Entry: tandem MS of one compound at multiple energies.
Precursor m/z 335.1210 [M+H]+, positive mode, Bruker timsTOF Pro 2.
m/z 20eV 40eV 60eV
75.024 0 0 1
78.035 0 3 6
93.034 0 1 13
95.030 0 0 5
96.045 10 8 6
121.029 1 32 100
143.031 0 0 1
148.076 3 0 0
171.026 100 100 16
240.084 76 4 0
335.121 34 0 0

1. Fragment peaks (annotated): 240.084 C12H12F2NO2+; 171.026 C8H5F2O2+
2. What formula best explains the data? C17H16F2N2O3
3. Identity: 2-({1-[4-(difluoromethoxy)benzoyl]pyrrolidin-3-yl}oxy)pyridine
4. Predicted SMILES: O=C(c1ccc(OC(F)F)cc1)N1CCC(Oc2ccccn2)C1
